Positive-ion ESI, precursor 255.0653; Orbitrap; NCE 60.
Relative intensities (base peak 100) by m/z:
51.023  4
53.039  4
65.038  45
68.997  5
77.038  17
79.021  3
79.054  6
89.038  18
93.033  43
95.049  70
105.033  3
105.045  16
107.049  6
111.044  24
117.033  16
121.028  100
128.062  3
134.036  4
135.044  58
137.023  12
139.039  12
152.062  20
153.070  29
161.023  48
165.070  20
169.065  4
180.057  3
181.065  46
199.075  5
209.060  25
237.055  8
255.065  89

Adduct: [M+H]+
Neutral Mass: 254.0579
Precursor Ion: C15H11O4+
Diagnostic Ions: 77.038 = phenyl
Formula: C15H10O4
Class: Flavonoids
Groups: phenol, benzene ring
Smiles: O=c1cc(-c2ccc(O)c(O)c2)oc2ccccc12
Name: 3',4'-Dihydroxyflavone
